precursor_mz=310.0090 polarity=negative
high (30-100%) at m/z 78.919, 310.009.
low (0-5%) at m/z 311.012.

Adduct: [M-H]-
Formula: C13H14BrNO3
Smiles: CC(NC(=O)C1(C(=O)O)CC1)c1ccccc1Br
Instrument: Bruker timsTOF Pro 2
Collision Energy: 20/40/60 eV combined
Ccs: 166.3
